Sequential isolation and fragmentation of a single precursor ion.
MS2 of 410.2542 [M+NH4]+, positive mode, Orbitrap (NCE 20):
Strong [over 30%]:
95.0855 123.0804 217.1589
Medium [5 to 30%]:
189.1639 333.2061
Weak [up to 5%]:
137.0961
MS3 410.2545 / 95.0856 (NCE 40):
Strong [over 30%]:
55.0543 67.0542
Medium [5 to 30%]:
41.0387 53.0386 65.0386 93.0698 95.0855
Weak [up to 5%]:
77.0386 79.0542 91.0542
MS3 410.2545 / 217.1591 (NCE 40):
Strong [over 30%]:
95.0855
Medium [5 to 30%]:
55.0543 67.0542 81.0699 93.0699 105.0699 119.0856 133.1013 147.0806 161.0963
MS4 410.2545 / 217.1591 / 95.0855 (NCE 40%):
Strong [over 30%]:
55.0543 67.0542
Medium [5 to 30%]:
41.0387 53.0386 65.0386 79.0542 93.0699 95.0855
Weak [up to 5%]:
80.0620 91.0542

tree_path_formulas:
C22H36NO6+, minus C15H25NO6 gives C7H11+
C22H36NO6+, minus C7H15NO5 gives C15H21O+, minus C8H10O gives C7H11+
Formula	C22H32O6
Class	Lipids and lipid-like molecules > Prenol lipids > Sesquiterpenoids
Np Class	Terpenoids; Sesquiterpenoids; Eudesmane sesquiterpenoids
Smiles	CC1OC1(C)C(=O)OC1CCC2(C)CC(=O)C(=C(C)C)CC2C1(C)OC(C)=O
